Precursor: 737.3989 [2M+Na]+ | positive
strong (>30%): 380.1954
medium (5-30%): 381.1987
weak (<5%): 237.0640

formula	C20H27N3O3
smiles	CC(C)CC1COCCN1C(=O)NCc1cc2ccccc2n(C)c1=O
instrument	Bruker timsTOF Pro 2
collision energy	40 eV
ccs	274.3
